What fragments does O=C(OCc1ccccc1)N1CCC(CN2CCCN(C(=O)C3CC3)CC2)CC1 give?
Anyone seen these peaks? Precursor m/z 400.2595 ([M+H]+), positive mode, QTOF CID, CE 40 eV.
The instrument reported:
peak 91.055 100 <C7H7+>, peak 188.144 18 <C13H18N+>, peak 96.081 8 <C6H10N+>, peak 98.097 6 <C6H12N+>, peak 126.092 3 <C7H12NO+>
Ion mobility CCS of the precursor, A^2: 193.2
